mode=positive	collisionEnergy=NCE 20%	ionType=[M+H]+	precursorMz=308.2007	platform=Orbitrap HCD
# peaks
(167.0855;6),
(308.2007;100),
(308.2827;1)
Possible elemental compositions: C21H25NO (-0.6 ppm), C13H29N3O3S (+1.5 ppm), C13H27ClFN5 (-1.6 ppm), C16H25F4N (+3.6 ppm), C18H26FNO2 (-4.3 ppm); 7 CHNOPSFCl formulas within 5 ppm
Based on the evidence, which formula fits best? C21H25NO
Fragment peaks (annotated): 167.0855 C13H11+
Into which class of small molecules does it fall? Diphenylmethanes
Tentative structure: CN1C2CCC1CC(OC(c1ccccc1)c1ccccc1)C2
Record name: benztropine
